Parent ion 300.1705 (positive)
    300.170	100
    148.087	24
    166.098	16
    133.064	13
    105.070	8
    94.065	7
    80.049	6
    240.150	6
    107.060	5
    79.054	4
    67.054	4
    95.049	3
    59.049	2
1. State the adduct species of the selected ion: [M+H]+
2. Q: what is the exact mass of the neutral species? 299.1634
3. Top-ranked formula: C17H21N3O2
4. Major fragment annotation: 240.150 C15H18N3+; 166.098 C8H12N3O+; 148.087 C8H10N3+; 133.064 C7H7N3+; 107.060 C6H7N2+; 105.070 C8H9+; 79.054 C6H7+; 67.054 C5H7+
5. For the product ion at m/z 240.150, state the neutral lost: C2H4O2
6. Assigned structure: COC(=O)C1CCc2nnc(Cc3ccccc3C)n2CC1
7. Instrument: Orbitrap ID-X
8. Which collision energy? stepped or merged NCE 20/45/60
